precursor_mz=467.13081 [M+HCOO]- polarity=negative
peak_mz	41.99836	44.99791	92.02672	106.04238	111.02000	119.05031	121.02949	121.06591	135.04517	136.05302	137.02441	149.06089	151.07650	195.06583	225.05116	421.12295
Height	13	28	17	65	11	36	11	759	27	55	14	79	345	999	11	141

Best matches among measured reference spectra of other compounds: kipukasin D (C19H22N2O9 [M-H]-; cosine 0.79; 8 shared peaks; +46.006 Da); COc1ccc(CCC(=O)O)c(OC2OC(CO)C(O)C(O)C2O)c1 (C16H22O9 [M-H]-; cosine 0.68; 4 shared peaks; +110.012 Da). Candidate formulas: C19H22N2O9 (+0.2 ppm), C15H26F3O8P (+2.1 ppm), C20H18N6O5 (-3.0 ppm), C17H27FN2O5S2 (-4.6 ppm); 111 CHNOPSFCl formulas within 5 ppm. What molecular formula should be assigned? C19H22N2O9. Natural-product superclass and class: Carbohydrates / Nucleosides. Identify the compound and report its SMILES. COc1cc(C)c(C(=O)OC2C(O)C(CO)OC2n2ccc(=O)[nH]c2=O)c(OC)c1. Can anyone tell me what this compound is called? kipukasin E. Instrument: Orbitrap ID-X, MSn scans merged into one pseudo-MS2. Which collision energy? stepped or merged NCE 15/20/40/60.
